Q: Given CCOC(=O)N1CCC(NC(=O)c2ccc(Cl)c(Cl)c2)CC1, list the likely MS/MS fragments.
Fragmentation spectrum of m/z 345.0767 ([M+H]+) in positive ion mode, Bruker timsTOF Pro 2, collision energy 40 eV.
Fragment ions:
INTENSE (above 30% of base peak): [172.957 [C7H3Cl2O+]]
MODERATE (5-30%): [84.081 [C5H10N+] 144.961 [C6H3Cl2+] 189.983 [C7H6Cl2NO+]]
FAINT (below 5%): [128.071 [C6H10NO2+] 299.035 [C13H13Cl2N2O2+]]
